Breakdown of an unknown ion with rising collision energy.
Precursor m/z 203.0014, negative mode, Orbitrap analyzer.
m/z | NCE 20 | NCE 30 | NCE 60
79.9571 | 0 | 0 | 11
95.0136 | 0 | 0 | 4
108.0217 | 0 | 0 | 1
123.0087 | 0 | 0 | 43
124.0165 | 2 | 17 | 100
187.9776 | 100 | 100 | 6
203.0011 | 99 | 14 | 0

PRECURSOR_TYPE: [M-H]-. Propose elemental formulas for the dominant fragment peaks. 187.9776 C6H4O5S-; 79.9571 O3S-. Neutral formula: C7H8O5S. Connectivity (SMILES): COc1cc(S(=O)(=O)O)ccc1O. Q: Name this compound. 4-hydroxy-3-methoxybenzenesulfonic acid.
